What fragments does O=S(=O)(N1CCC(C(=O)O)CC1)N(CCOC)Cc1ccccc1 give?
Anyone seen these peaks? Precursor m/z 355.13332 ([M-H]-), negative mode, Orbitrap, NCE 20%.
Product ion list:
strong: [355.13305]
medium: [128.07108; 148.04313; 190.01724; 228.06951; 311.14045]
weak: [64.96974]
